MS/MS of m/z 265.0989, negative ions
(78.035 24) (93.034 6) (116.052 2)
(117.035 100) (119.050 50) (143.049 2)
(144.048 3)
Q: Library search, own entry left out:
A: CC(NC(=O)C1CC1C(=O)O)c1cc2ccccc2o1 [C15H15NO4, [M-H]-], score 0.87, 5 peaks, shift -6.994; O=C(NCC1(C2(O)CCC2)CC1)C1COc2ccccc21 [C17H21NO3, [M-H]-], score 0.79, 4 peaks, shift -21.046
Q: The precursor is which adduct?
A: [M-H]-
Q: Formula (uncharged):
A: C16H14N2O2
Q: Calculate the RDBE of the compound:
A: 11
Q: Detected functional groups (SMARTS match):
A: amide, benzene ring, pyridine, furan
Q: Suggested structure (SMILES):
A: CC(NC(=O)c1ccncc1)c1cc2ccccc2o1
Q: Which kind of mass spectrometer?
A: Bruker timsTOF Pro 2
Q: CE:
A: 60 eV
Q: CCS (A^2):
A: 166.5
